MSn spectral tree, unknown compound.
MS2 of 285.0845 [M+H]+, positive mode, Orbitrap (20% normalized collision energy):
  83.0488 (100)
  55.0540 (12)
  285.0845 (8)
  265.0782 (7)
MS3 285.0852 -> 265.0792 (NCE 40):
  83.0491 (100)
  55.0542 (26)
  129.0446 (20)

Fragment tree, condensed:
C13H12F3N2O2+ -(FH)-> C13H11F2N2O2+
{"formula": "C13H11F3N2O2", "smiles": "CC1CC1c1nc(-c2ccccc2OC(F)(F)F)no1"}
